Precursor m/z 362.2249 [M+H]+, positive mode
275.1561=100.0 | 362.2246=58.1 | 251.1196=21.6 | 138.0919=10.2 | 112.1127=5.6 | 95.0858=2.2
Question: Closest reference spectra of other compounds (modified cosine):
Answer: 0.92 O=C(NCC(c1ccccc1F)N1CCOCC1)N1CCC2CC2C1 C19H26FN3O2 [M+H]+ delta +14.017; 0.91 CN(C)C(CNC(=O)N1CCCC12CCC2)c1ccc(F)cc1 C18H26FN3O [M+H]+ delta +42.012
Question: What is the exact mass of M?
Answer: 361.2166
Question: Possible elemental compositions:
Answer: C20H28FN3O2 (+3.0 ppm), C23H27N3O (+6.1 ppm), C15H31N5O3S (+7.9 ppm); 28 CHNOPSFCl formulas within 10 ppm
Question: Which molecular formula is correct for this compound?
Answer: C20H28FN3O2
Question: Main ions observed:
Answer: 275.1561 C16H20FN2O+, 251.1196 C13H16FN2O2+, 112.1127 C7H14N+
Question: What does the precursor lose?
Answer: C4H9NO (morpholine) to 275.1561
Question: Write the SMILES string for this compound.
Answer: O=C(NCC(c1ccccc1F)N1CCOCC1)N1CCC(C2CC2)C1
Question: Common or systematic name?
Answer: 3-cyclopropyl-N-[2-(2-fluorophenyl)-2-(morpholin-4-yl)ethyl]pyrrolidine-1-carboxamide
Question: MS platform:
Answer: Bruker timsTOF Pro 2
Question: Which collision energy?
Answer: 20 eV
Question: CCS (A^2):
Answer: 190.3
